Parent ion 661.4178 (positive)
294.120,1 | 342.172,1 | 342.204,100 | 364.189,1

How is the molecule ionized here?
[2M+Na]+
Give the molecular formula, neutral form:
C19H29NO3
Instrument:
Bruker timsTOF Pro 2
Energy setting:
20 eV
Collision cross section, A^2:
258.3
